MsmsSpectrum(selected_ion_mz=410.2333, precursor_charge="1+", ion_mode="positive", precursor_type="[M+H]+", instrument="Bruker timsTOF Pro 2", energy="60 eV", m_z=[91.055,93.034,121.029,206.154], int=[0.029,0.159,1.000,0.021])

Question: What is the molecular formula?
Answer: C25H31NO4
Question: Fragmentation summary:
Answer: 121.029 C7H5O2+; 93.034 C6H5O+
Question: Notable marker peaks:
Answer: 91.055 = benzyl/tropylium
Question: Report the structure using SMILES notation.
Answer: c1(C(=O)N2CCC(CO)(Cc3ccccc3)CC2)ccc(OC2CCOCC2)cc1
